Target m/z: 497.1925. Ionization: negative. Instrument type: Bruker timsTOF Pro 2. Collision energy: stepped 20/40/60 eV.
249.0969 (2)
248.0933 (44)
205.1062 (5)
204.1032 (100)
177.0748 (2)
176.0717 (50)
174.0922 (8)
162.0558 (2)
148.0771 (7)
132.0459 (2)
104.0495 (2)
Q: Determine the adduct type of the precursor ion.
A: [2M-H]-
Q: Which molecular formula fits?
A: C13H15NO4
Q: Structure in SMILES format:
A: O=C(NC(C(=O)O)c1ccccc1)C1CCCO1
